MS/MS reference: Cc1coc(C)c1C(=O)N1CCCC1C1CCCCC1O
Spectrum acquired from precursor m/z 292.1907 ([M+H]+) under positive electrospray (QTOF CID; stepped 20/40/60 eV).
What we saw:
• 123.0446,100% "C7H7O2+"
• 152.1439,5% "C10H18N+"
• 274.1808,19% "C17H24NO2+"
• 292.1914,8% "C17H26NO3+"
